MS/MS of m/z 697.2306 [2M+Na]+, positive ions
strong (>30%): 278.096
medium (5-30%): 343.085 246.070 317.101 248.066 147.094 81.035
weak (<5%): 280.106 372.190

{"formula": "C14H19N5O3S", "precursor_ion": "C28H38N10NaO6S2+", "smiles": "CC(C)c1nnc(SCCC(=O)NC(N)=O)n1Cc1ccco1", "instrument": "Bruker timsTOF Pro 2", "collision_energy": "60 eV", "ccs": "257.0"}
